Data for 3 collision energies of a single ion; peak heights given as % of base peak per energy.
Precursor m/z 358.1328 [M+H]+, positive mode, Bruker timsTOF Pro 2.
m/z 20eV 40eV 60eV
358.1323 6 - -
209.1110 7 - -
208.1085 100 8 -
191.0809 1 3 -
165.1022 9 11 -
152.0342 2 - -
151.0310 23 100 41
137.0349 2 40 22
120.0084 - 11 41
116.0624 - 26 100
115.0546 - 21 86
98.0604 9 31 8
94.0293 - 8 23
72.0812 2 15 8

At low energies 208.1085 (C10H14N3O2+) dominates the spectrum; 116.0624 (C9H8+) does so at high energies.
- Empirical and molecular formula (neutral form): C19H20ClN3O2
- Predicted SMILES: O=C(NC1CCc2c(Cl)cccc21)c1c[nH]c(C(=O)N2CCCC2)c1
